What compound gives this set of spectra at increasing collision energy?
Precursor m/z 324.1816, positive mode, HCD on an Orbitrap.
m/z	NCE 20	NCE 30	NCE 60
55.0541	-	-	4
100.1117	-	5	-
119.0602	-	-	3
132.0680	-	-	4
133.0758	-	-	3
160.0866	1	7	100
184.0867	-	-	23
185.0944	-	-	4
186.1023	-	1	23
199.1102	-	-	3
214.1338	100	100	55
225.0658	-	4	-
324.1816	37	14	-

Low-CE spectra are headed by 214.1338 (C13H16N3+); high-CE spectra are headed by 160.0866 (C9H10N3+).
Question: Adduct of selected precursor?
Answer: [M+H]+
Question: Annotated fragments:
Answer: 214.1338 C13H16N3+, 186.1023 C11H12N3+, 184.0867 C11H10N3+, 160.0866 C9H10N3+
Question: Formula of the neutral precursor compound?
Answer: C18H21N5O
Question: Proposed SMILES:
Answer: Cc1ccc(OCC2CCN(c3nc4ccccc4n3C)C2)nn1
